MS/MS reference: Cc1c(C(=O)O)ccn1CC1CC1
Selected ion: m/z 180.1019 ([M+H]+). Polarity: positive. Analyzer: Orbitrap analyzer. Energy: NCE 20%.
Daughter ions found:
strong (>30%): 55.0540 82.0648 94.0648 126.0547 136.1118 180.1020
medium (5-30%): 138.0548
